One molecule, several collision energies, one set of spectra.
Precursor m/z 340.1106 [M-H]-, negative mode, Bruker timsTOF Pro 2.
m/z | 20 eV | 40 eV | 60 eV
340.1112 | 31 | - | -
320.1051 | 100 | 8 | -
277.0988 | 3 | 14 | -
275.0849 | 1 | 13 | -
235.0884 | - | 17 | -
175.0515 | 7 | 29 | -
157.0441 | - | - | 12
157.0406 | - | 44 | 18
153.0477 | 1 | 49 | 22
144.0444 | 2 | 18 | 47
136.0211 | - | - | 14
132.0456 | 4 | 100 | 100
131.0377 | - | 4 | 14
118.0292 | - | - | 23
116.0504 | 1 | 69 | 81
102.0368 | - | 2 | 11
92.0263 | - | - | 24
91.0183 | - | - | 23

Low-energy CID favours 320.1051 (C18H14N3O3-), whereas high-energy CID favours 132.0456 (C8H6NO-).
Fragments	320.1051 C18H14N3O3-; 277.0988 C17H13N2O2-; 175.0515 C9H7N2O2-; 157.0406 C9H5N2O-; 153.0477 C7H6FN2O-; 136.0211 C7H3FNO-; 132.0456 C8H6NO-; 131.0377 C8H5NO-
Formula	C18H16FN3O3
Smiles	CC(=O)Nc1cc(C(=O)N2c3ccccc3CC2C(N)=O)ccc1F
